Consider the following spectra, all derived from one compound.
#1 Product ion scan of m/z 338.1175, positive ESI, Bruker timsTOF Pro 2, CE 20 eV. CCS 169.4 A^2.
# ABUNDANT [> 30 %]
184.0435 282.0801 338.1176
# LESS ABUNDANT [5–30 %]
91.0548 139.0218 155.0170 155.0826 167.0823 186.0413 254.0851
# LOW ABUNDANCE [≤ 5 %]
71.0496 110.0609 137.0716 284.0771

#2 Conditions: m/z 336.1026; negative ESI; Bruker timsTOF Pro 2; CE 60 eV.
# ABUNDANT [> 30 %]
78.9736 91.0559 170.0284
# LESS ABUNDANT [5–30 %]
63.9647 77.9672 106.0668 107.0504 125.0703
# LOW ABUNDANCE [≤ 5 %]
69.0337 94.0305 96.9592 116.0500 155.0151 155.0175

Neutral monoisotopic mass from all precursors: 337.1102 from 338.1175 as [M+H]+; 337.1099 from 336.1026 as [M-H]-.
formula	C15H19N3O4S
fragments	from the [M-H]- precursor, 170.0284 C7H8NO2S-; 125.0703 C6H9N2O-; 91.0559 C7H7-; 78.9736 HNO2S-; 77.9672 NO2S-
name	2-methyl-N-{[(2S,3S)-2-(3-methyl-1,2,4-oxadiazol-5-yl)oxolan-3-yl]methyl}benzene-1-sulfonamide
smiles	Cc1noc(C2OCCC2CNS(=O)(=O)c2ccccc2C)n1
